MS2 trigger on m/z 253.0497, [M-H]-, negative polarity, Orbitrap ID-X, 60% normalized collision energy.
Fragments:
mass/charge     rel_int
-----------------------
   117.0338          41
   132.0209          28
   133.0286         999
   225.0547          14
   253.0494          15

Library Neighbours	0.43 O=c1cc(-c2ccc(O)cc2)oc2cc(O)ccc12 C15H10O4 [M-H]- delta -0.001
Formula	C15H10O4
Fragments	117.0338 C8H5O-
Rdbe	11
Smiles	O=c1cc(-c2ccc(O)c(O)c2)oc2ccccc12
Name	3',4'-Dihydroxyflavone
